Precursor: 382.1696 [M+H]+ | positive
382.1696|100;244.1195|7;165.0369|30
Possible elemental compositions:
C20H23N5OS (0.0 ppm), C15H18F3N9 (-3.7 ppm), C22H24ClN3O (+4.0 ppm); 42 CHNOPSFCl formulas within 5 ppm
Candidate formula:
C20H23N5OS
Which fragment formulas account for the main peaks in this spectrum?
244.1195 C12H14N5O+; 165.0369 C9H9OS+
Identify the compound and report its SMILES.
n1nc(N2CCN(C(=O)c3cc4c(s3)CCCC4)CC2)n2c(C)cccc12
Any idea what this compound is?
1-{5-METHYL-[1,2,4]TRIAZOLO[4,3-A]PYRIDIN-3-YL}-4-(4,5,6,7-TETRAHYDRO-1-BENZOTHIOPHENE-2-CARBONYL)PIPERAZINE
Which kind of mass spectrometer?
Orbitrap ID-X
CE:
20% (normalized)
